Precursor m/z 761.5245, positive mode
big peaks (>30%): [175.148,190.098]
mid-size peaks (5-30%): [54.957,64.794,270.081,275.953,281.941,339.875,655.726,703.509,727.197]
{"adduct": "[2M+H]+", "formula": "C23H32N4O", "fragments": "190.098 C10H12N3O+; 175.148 C13H19+", "groups": "amide, benzene ring, piperidine", "smiles": "CC(C)c1ccc(C(NC(=O)C2CCN(c3cnccn3)CC2)C(C)C)cc1", "instrument": "Bruker timsTOF Pro 2", "collision_energy": "60 eV", "ccs": "287.7"}
